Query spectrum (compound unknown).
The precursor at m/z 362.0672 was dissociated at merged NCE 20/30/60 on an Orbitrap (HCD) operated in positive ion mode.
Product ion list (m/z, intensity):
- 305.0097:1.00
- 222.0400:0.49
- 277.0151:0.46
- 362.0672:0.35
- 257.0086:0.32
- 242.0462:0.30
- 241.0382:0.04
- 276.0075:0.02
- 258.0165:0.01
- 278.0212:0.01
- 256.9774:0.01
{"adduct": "[M+H]+", "formula": "C15H12ClF4N3O", "smiles": "Cn1cc(C(F)(F)F)nc1-c1cc(C(=O)NC2CC2)c(Cl)cc1F"}
